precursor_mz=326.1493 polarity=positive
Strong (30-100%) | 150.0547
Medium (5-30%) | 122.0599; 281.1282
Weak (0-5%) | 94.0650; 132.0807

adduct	[M+H]+
candidate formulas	C15H23ClF3NO (0.0 ppm), C18H19N3O3 (-1.9 ppm), C11H24FN5OS2 (+4.3 ppm); 21 CHNOPSFCl formulas within 5 ppm
formula	C18H19N3O3
precursor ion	C18H20N3O3+
smiles	Cc1nc(C2CC2)oc1C(=O)N1Cc2ccccc2CC1C(N)=O
instrument	Orbitrap ID-X
collision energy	NCE 30%
